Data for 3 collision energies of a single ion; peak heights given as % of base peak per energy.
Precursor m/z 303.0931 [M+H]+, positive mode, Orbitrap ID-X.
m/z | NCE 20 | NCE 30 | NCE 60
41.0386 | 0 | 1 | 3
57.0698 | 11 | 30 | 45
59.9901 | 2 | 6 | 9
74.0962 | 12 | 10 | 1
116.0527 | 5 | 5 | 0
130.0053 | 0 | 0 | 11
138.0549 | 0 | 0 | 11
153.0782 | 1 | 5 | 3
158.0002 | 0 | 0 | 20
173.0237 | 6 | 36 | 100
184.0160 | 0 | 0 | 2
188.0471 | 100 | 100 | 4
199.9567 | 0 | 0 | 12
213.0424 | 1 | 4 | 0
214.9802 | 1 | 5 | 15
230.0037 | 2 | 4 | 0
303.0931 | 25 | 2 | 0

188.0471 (C8H11ClNO2+) dominates at low energy and 173.0237 (C7H8ClNO2+) at high energy.
Annotate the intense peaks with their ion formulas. 214.9802 C8H6ClNO2S+, 188.0471 C8H11ClNO2+, 173.0237 C7H8ClNO2+, 138.0549 C7H8NO2+, 74.0962 C4H12N+, 57.0698 C4H9+. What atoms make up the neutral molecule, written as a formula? C13H19ClN2O2S. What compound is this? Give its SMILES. CC(C)CNC(=S)Nc1cc(OC)c(Cl)cc1OC. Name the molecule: 1-(4-chloro-2,5-dimethoxyphenyl)-3-(2-methylpropyl)thiourea.
